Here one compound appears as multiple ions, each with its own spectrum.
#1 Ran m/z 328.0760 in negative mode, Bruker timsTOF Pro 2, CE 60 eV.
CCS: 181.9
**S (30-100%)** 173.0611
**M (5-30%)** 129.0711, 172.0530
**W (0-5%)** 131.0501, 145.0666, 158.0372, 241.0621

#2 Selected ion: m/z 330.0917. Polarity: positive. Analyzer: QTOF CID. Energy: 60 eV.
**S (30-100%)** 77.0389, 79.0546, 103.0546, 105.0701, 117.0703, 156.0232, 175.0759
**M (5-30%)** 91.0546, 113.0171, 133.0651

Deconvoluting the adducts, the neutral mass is 329.0833 from 328.0760 as [M-H]-, 329.0844 from 330.0917 as [M+H]+.
1. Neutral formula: C16H15N3O3S
2. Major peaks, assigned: from the [M-H]- precursor, 173.0611 C11H9O2-, 145.0666 C10H9O-, 131.0501 C9H7O-, 129.0711 C10H9-
3. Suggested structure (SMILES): CCc1nnc(NC(=O)c2cc(=O)c3cc(C)cc(C)c3o2)s1
